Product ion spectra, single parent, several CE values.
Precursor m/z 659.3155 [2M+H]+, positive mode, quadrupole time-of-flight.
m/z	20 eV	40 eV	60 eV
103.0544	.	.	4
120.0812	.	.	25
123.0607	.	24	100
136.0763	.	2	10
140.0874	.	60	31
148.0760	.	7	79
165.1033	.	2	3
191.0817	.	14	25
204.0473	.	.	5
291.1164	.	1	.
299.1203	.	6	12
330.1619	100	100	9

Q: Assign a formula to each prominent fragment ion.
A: 191.0817 C10H11N2O2+; 148.0760 C9H10NO+; 140.0874 C8H11FN+; 123.0607 C8H8F+; 120.0812 C8H10N+
Q: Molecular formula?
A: C18H20FN3O2
Q: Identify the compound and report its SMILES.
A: CNC(=O)c1ccc(CNC(=O)NCCc2ccc(F)cc2)cc1
